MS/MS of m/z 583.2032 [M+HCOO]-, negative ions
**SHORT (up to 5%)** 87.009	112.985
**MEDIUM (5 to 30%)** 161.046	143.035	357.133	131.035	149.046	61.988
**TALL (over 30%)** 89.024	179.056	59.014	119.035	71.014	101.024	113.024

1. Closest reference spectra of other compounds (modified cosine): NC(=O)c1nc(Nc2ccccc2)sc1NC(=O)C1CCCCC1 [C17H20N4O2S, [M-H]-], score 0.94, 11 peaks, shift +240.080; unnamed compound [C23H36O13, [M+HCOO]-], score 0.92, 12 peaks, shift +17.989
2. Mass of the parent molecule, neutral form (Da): 538.2050
3. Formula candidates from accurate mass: C26H34O12 (-0.1 ppm), C21H31FN10O2S2 (-1.3 ppm), C24H37Cl2F5O3 (+1.9 ppm), C28H40ClO4PS (-4.4 ppm); 236 CHNOPSFCl formulas within 5 ppm
4. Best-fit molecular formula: C26H34O12
5. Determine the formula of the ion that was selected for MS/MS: C27H35O14-
6. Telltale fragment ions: 113.024 = hexuronic-acid or hexose ring fragment; 59.014 = acetate or sugar cross-ring ion
7. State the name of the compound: Tanegoside (Not validated)
8. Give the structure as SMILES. COc1cc(C2OCC(C(OC3OC(CO)C(O)C(O)C3O)c3ccc(O)c(OC)c3)C2CO)ccc1O
9. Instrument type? Orbitrap ID-X
10. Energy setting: NCE 20
